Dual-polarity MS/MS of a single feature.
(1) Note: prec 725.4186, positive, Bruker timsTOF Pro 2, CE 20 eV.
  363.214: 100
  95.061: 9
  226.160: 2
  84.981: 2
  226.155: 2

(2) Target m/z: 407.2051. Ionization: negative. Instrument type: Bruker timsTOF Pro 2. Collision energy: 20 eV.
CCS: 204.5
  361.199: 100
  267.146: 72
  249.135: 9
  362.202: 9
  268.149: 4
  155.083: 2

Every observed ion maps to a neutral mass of 362.2057 from 725.4186 as [2M+H]+, 362.2069 from 407.2051 as [M+HCOO]-.
FORMULA	C17H26N6O3
FRAGMENTS	from the [M+HCOO]- precursor, 361.199 C17H25N6O3-; 267.146 C12H19N4O3-; 249.135 C12H17N4O2-
NAME	3-[(3-methyl-1H-pyrazol-4-yl)methyl]-1-[(oxan-4-yl)[3-(propan-2-yl)-1,2,4-oxadiazol-5-yl]methyl]urea
SMILES	Cc1n[nH]cc1CNC(=O)NC(c1nc(C(C)C)no1)C1CCOCC1
